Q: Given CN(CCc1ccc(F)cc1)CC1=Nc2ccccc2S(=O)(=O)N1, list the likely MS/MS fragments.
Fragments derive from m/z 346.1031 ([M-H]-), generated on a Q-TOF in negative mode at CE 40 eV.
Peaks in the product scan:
117.046 : 6.3% C7H5N2- | 130.054 : 7.1% C8H6N2- | 194.015 : 100.0% C8H6N2O2S- | 208.018 : 2.3% C8H6N3O2S- | 222.033 : 5.8% C9H8N3O2S- | 224.050 : 24.9% C9H10N3O2S- | 346.104 : 7.7% C17H17FN3O2S-
